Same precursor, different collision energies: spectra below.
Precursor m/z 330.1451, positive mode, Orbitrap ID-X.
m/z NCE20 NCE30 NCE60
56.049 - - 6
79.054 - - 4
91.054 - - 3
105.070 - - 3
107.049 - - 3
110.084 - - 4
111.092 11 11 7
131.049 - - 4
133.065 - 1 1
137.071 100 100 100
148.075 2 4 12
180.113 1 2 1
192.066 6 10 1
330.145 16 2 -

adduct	[M+H]+
formula	C17H19N3O4
smiles	Cc1nn(C)c(C)c1C(=O)N1CCOc2ccccc2C1C(=O)O
name	4-(1,3,5-trimethyl-1H-pyrazole-4-carbonyl)-2,3,4,5-tetrahydro-1,4-benzoxazepine-5-carboxylic acid
